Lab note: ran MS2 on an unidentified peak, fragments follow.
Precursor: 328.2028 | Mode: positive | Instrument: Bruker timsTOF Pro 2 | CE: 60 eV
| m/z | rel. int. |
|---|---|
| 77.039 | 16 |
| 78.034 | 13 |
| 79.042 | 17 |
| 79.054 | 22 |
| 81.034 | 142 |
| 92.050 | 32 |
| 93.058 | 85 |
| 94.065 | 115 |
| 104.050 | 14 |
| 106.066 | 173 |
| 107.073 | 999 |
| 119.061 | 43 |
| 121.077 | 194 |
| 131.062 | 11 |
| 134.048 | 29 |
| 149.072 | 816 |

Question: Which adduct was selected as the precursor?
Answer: [M+H]+
Question: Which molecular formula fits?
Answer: C19H25N3O2
Question: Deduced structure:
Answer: c1nccc(CNC(=O)N(Cc2ccoc2)C2CCCCC2)c1C
